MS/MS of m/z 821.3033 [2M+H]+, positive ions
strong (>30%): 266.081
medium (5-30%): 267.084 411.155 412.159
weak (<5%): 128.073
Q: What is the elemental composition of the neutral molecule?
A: C22H22N2O6
Q: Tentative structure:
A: c1ccc2c(c1)CC(C(=O)Nc1cccc(C(=O)N3CCC(O)(C(=O)O)CC3)c1)O2
Q: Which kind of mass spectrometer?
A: Bruker timsTOF Pro 2
Q: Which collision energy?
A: 60 eV
Q: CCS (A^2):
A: 273.8
